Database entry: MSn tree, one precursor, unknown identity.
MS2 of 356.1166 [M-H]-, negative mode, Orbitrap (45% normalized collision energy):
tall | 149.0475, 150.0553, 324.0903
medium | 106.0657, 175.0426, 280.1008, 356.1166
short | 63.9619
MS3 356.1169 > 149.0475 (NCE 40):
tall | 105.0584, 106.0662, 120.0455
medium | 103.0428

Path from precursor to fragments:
C16H22NO6S- -(C8H15O4S)-> C8H7NO2-
FORMULA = C16H23NO6S
SMILES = S(=O)(=O)(CC(OC)C1CCOCC1)Nc1ccc(C(=O)O)cc1C
